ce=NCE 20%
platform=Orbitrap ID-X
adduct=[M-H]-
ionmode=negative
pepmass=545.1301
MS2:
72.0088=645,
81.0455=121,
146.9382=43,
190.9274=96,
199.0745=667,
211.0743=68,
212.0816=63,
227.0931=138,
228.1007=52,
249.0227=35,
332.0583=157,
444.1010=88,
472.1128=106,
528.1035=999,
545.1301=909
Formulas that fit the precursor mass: C25H22ClF3N6O3 (-3.7 ppm), C19H28FN8O4PS2 (-4.2 ppm), C22H31ClF4N2O3S2 (-4.9 ppm); 343 CHNOPSFCl formulas within 5 ppm. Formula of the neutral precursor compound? C25H22ClF3N6O3. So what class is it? Amino acids, peptides, and analogues. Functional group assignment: carboxylic acid, primary amine, benzene ring, pyrazole, pyrimidine, trifluoromethyl, aryl chloride. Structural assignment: c1(C(Oc2cc(-c3ccc(CC(N)C(=O)O)cc3)nc(N)n2)C(F)(F)F)ccc(Cl)cc1-n1ccc(C)n1. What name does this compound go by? Telotristat.
